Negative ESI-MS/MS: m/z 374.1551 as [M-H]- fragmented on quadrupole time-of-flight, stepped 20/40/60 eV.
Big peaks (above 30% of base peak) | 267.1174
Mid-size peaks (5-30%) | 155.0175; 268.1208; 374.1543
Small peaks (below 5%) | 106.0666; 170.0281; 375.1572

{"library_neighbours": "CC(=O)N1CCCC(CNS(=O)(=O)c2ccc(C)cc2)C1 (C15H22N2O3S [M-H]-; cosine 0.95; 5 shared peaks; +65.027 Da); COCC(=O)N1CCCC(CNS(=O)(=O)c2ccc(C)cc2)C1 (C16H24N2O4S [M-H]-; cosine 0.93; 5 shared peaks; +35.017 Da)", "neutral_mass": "375.1617", "formula": "C19H25N3O3S", "fragments": "267.1174 C13H19N2O2S-, 155.0175 C7H7O2S-", "smiles": "Cc1ccc(S(=O)(=O)NCC2CCCN(Cc3ncccc3O)C2)cc1"}
